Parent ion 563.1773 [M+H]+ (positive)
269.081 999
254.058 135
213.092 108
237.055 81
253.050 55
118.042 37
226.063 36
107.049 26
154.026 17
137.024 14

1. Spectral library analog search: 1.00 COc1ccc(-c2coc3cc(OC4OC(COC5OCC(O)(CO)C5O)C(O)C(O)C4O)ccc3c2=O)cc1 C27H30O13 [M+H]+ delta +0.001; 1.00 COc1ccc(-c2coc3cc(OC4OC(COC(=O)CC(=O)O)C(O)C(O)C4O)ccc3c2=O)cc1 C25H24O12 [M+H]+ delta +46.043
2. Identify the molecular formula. C27H30O13
3. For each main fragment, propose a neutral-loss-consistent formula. 269.081 C16H13O4+; 254.058 C15H10O4+; 253.050 C15H9O4+; 237.055 C15H9O3+; 226.063 C14H10O3+; 118.042 C8H6O+
4. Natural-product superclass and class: Shikimates and Phenylpropanoids / Isoflavonoids / Isoflavones
5. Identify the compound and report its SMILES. COc1ccc(-c2coc3cc(OC4OC(CO)C(O)C(O)C4OC4OCC(O)(CO)C4O)ccc3c2=O)cc1
6. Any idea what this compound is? Glycyroside
7. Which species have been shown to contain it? Spatholobus suberectus, Glycyrrhiza uralensis
8. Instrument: Orbitrap ID-X
9. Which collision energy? 60% (normalized)
